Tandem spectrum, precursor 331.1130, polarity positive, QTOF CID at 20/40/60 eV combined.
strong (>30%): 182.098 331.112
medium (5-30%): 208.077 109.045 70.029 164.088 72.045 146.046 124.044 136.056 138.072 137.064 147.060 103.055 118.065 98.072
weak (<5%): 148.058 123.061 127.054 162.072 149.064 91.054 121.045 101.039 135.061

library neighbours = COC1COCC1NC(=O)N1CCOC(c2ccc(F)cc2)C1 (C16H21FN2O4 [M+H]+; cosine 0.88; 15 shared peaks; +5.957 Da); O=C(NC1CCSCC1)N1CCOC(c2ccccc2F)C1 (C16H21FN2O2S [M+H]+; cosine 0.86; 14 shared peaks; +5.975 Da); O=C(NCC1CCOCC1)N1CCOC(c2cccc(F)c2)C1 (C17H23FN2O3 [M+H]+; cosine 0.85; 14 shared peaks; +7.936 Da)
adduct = [M+H]+
formula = C14H19FN2O4S
fragments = 208.077 C11H11FNO2+, 182.098 C10H13FNO+, 164.088 C10H11FN+, 109.045 C7H6F+, 70.029 C3H4NO+
smiles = CS(=O)(=O)CCNC(=O)N1CCOC(c2cccc(F)c2)C1
